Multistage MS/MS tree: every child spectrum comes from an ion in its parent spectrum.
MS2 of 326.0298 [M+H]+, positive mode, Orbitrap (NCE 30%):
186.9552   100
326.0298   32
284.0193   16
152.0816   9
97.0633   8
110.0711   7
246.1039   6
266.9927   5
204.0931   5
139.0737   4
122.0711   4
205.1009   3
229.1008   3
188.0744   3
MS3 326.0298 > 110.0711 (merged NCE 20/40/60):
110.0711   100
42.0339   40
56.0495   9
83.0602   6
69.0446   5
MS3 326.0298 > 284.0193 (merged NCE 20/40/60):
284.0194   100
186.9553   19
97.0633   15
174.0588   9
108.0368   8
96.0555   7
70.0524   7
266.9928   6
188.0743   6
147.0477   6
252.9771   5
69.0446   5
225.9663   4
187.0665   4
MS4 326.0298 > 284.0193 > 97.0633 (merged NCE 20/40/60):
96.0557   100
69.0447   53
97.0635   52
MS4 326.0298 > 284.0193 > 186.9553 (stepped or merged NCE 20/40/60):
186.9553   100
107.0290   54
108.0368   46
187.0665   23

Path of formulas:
C13H14BrFN3O+ -(C8H6BrFO)-> C5H8N3+
C13H14BrFN3O+ -(C2H2O)-> C11H12BrFN3+ -(C7H5BrF)-> C4H7N3+
C13H14BrFN3O+ -(C2H2O)-> C11H12BrFN3+ -(C4H7N3)-> C7H5BrF+
Q: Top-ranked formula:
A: C13H13BrFN3O
Q: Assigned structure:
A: CC(=O)N(Cc1cc(F)ccc1Br)c1cnn(C)c1
